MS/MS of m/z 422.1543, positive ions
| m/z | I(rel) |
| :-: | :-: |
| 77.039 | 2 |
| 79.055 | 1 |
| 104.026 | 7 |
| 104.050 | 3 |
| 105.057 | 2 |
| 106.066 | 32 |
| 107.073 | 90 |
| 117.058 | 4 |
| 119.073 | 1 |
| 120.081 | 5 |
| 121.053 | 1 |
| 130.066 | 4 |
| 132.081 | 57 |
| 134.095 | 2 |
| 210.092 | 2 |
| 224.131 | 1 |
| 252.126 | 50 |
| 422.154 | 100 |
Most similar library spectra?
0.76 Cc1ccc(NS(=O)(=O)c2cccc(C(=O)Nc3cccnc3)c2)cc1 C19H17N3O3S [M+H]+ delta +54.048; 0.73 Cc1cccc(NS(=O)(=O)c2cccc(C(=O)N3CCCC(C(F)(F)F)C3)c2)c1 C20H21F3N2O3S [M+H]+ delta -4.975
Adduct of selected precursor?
[M+H]+
Deduce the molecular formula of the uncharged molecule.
C23H23N3O3S
Annotated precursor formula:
C23H24N3O3S+
Functional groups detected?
amide, aniline nitrogen, sulfonamide, benzene ring, pyridine
Name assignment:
4-[methyl(phenyl)sulfamoyl]-N-{[1-(pyridin-4-yl)cyclopropyl]methyl}benzamide
Enter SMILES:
CN(c1ccccc1)S(=O)(=O)c1ccc(C(=O)NCC2(c3ccncc3)CC2)cc1
Instrument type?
Bruker timsTOF Pro 2
Collision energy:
stepped 20/40/60 eV
Collision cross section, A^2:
209.6
